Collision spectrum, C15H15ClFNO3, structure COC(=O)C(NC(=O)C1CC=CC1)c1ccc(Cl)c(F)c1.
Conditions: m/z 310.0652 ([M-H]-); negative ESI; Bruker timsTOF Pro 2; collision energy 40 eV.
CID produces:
mz 168.001 ab 100
mz 128.991 ab 93
mz 153.987 ab 36
mz 168.006 ab 21
mz 278.041 ab 18
mz 234.047 ab 10
mz 183.996 ab 9
mz 108.985 ab 7
Collision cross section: 167.0
